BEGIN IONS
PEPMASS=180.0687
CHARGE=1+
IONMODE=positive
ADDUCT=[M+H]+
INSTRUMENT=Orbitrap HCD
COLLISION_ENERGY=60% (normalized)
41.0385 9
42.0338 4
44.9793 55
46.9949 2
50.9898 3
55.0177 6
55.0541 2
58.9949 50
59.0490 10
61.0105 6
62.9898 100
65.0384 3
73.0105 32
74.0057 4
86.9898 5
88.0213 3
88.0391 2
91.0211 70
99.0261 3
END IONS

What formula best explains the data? C6H13NO3S. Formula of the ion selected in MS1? C6H14NO3S+. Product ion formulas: 91.0211 C3H7OS+; 73.0105 C3H5S+; 59.0490 C3H7O+; 58.9949 C2H3S+; 44.9793 CHS+. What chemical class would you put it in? Amino acids, peptides, and analogues. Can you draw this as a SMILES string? NC(CSCCCO)C(=O)O. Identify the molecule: Fudosteine.
